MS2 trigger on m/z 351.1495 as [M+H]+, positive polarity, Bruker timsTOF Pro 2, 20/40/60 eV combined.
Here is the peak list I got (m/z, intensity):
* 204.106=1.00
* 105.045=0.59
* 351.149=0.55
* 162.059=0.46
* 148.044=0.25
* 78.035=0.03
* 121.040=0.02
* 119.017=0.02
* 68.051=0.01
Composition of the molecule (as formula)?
C16H22N4O3S
What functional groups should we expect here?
sulfone, tertiary amine, pyridine
Proposed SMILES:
CCCCN(Cc1nc(-c2cccnc2)no1)C1CCS(=O)(=O)C1
Compound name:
3-[butyl({[3-(pyridin-3-yl)-1,2,4-oxadiazol-5-yl]methyl})amino]-1lambda6-thiolane-1,1-dione
